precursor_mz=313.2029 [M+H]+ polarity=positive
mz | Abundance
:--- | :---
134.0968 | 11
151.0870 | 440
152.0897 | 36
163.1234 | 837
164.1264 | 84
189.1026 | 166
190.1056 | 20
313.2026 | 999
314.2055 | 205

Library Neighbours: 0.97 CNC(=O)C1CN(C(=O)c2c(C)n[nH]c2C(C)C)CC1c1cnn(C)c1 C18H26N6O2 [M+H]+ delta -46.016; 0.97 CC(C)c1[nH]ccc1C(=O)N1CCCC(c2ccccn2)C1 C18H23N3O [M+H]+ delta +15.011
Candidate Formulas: C18H24N4O (+2.0 ppm), C13H30FN2O3P (-7.0 ppm), C15H28N4OS (-8.8 ppm); 20 CHNOPSFCl formulas within 10 ppm
Formula: C18H24N4O
Fragments: 189.1026 C11H13N2O+; 163.1234 C10H15N2+; 151.0870 C8H11N2O+
Smiles: CC(C)(C)c1n[nH]cc1C(=O)N1CCCC(c2ccccn2)C1
Instrument: Bruker timsTOF Pro 2
Collision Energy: 20 eV
Ccs: 173.6
